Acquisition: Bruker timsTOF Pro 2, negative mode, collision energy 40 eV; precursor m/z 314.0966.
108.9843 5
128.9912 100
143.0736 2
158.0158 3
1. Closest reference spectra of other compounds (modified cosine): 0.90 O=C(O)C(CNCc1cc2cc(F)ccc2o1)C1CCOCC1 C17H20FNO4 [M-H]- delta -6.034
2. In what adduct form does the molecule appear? [M-H]-
3. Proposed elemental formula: C15H19ClFNO3
4. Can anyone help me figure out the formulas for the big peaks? 128.9912 C6H3ClF-; 108.9843 C6H2Cl-
5. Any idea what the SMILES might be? O=C(O)C(CNCc1ccc(Cl)c(F)c1)C1CCOCC1
